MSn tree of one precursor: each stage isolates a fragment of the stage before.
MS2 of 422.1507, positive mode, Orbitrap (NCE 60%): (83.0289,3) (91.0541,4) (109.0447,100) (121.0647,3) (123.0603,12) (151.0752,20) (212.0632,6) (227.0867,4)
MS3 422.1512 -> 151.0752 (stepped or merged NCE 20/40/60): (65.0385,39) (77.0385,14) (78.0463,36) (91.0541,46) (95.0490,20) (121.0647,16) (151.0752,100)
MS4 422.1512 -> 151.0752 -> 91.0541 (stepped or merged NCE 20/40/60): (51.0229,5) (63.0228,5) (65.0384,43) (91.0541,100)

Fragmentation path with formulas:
C23H21FN3O4+ -(C14H10FN3O2)-> C9H11O2+ -(C2H4O2)-> C7H7+
Q: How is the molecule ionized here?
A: [M+H]+
Q: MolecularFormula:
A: C23H20FN3O4
Q: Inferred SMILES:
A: COc1cc(Cn2c(=O)n(Cc3ccc(F)cc3)c(=O)c3ncccc32)cc(OC)c1
